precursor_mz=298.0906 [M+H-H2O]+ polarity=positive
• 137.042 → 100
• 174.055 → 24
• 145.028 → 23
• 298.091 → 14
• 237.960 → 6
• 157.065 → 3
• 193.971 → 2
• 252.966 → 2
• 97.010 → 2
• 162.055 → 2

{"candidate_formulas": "C12H20F3NOS2 (+0.2 ppm), C15H11F2N5O (+2.3 ppm), C17H17NO3S (+3.1 ppm), C15H14FN5S (-4.8 ppm); 23 CHNOPSFCl formulas within 5 ppm", "formula": "C17H17NO3S", "fragments": "174.055 C10H8NO2+, 145.028 C9H5O2+, 137.042 C8H9S+", "smiles": "CC(O)(CNC(=O)c1cc2ccccc2o1)Cc1ccsc1", "instrument": "Orbitrap ID-X", "collision_energy": "NCE 20"}
